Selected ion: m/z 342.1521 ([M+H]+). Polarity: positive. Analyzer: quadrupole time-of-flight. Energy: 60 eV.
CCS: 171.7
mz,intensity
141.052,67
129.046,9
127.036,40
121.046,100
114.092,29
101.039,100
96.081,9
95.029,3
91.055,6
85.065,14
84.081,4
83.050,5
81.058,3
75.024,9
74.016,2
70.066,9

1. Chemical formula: C17H21F2NO4
2. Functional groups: carboxylic acid; amide; benzene ring; aryl fluoride
3. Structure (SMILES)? O=C(O)CCN(CC1CCCO1)C(=O)CCc1cc(F)ccc1F
